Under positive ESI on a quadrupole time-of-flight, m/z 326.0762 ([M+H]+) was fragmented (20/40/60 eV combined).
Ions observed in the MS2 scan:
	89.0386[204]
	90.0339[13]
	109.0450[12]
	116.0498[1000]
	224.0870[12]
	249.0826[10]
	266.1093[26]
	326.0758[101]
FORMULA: C17H12FN3OS
SMILES: N#Cc1ccccc1CSc1nnc(Cc2cccc(F)c2)o1
